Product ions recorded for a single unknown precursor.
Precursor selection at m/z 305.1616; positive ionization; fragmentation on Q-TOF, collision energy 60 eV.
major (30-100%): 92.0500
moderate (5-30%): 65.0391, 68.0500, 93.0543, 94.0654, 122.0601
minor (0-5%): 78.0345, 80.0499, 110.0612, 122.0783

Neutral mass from [M+H]+: 305.1616 - 1.0073 = 304.1543 Da.
Formula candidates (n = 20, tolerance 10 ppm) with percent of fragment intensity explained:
C12H21FN4O4 -1.2 ppm, 100%
C15H20N4O3 +2.6 ppm, 100%
C9H21N8O2P +6.0 ppm, 100%
Fragment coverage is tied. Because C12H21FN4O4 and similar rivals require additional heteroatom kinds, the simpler C15H20N4O3 is chosen (+2.6 ppm; RDBE 8).
Fragment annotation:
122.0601 C7H8NO+, loss of C8H13N3O2
110.0612 C6H8NO+, loss of C9H13N3O2
94.0654 C6H8N+, loss of C9H13N3O3
92.0500 C6H6N+, loss of C9H15N3O3
78.0345 C5H4N+, loss of C10H17N3O3
68.0500 C4H6N+, loss of C11H15N3O3
Q: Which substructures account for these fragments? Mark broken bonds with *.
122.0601 *Cc1cccnc1OC
110.0612 *Cc1c(C)noc1C
94.0654 *Cc1cccnc1*
92.0500 *Cc1cccnc1*
The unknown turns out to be 3-[(3,5-dimethyl-1,2-oxazol-4-yl)methyl]-1-[(2-methoxypyridin-3-yl)methyl]-3-methylurea; its formula is C15H20N4O3 and its SMILES is COc1ncccc1CNC(=O)N(C)Cc1c(C)noc1C.
